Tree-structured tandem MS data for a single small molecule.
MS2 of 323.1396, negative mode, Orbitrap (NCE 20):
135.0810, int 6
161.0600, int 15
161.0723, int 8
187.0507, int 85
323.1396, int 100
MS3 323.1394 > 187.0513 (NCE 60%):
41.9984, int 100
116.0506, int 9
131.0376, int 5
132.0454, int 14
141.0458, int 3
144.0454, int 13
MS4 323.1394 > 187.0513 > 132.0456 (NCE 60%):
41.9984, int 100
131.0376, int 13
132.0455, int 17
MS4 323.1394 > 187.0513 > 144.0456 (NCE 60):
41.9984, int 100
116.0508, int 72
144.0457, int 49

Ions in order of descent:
C19H19N2O3- -(C9H12O)-> C10H7N2O2- -(C2HNO)-> C8H6NO-
C19H19N2O3- -(C9H12O)-> C10H7N2O2- -(CHNO)-> C9H6NO-
adduct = [M-H]-
formula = C19H20N2O3
smiles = COc1cc(CC(=O)Nc2cccc3c2CCNC3=O)ccc1C
